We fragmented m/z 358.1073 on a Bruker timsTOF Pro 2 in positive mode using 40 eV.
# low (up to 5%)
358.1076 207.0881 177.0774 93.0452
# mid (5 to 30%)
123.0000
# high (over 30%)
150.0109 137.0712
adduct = [M+H]+
precursor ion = C17H17ClN5O2+
formula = C17H16ClN5O2
smiles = N#Cc1ccc(CNC(=O)c2cc(N3CCOCC3)ncn2)cc1Cl
name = N-[(3-chloro-4-cyanophenyl)methyl]-6-(morpholin-4-yl)pyrimidine-4-carboxamide
